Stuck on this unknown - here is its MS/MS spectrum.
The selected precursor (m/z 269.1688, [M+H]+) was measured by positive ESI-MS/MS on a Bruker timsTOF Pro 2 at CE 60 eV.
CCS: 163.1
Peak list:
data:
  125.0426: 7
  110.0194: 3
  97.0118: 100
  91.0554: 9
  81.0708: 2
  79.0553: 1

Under [M+H]+, neutral M equals 269.1688 - 1.0073 = 268.1615 Da.
Even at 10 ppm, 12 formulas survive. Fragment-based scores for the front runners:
C11H25FN2O2S -2.1 ppm, 98%
C14H24N2OS +2.2 ppm, 100%
C9H19F3N6 -3.0 ppm, 86%
C11H22F2N2O3 +6.2 ppm, 14%
C10H24N2O6 -7.1 ppm, 90%
Of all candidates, C14H24N2OS explains the product ions best (+2.2 ppm, RDBE 4).
Formulas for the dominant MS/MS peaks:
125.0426 C7H9S+, loss of C7H16N2O
97.0118 C5H5S+, loss of C9H20N2O
91.0554 C7H7+, loss of C7H18N2OS
Explained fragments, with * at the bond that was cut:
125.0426 *C(C)Cc1cccs1
97.0118 *Cc1cccs1
So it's CCC(CC)(CN)C(=O)NC(C)Cc1cccs1, which fits C14H24N2OS.
